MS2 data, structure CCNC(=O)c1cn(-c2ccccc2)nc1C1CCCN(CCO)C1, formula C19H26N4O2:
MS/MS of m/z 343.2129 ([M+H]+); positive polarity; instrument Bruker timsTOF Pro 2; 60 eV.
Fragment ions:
MZ:
209.107 77.039 195.092 196.090 182.087 114.092 185.072 157.077 194.085 208.094 167.073 183.090 117.058 171.093 130.066 181.077
abundance:
100 76 72 72 65 59 58 56 56 54 53 46 44 43 42 42
label:
[C14H13N2+] [C6H5+] [C13H11N2+] - - [C6H12NO+] [C11H9N2O+] [C10H9N2+] [C13H10N2+] - [C12H9N+] - - [C11H11N2+] - [C12H9N2+]
Ion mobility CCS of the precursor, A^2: 188.8
